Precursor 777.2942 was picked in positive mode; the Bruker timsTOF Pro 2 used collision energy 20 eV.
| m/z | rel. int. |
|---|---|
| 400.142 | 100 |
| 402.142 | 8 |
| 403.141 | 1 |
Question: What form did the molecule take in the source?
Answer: [2M+Na]+
Question: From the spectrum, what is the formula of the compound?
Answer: C17H23N5O3S
